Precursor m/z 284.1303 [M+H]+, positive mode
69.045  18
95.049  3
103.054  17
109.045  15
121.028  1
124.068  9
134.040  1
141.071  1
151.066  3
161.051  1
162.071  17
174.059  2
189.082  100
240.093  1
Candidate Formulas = C15H14FN5 (-1.1 ppm), C7H18FN7O2S (+1.2 ppm), C12H23F2NS2 (-3.4 ppm), C14H18FNO4 (+3.7 ppm); 11 CHNOPSFCl formulas within 5 ppm
Formula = C15H14FN5
Fragments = 124.068 C8H9F+, 109.045 C7H6F+, 103.054 C8H7+, 69.045 C3H5N2+
Rdbe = 11
Smiles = CCc1cc(Nc2cc(-n3ccnc3)ncn2)ccc1F
Instrument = Orbitrap ID-X
Collision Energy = NCE 60
